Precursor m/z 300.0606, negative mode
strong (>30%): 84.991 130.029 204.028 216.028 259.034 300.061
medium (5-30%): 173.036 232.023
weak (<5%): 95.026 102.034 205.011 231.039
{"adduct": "[M-H]-", "neutral_mass": "301.0674", "formula": "C12H10F3N3O3", "name": "N-[(3-methyl-1,2,4-oxadiazol-5-yl)methyl]-3-(trifluoromethoxy)benzamide", "smiles": "Cc1noc(CNC(=O)c2cccc(OC(F)(F)F)c2)n1", "instrument": "Bruker timsTOF Pro 2", "collision_energy": "stepped 20/40/60 eV", "ccs": "165.7"}
